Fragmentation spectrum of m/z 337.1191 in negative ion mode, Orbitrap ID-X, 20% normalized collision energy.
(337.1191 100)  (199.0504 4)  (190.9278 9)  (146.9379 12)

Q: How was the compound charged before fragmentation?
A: [M-H]-
Q: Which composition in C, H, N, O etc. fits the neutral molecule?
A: C19H18N2O4
Q: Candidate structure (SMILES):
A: COc1cc(OC)cc(C(=O)NCc2cncc(-c3ccco3)c2)c1
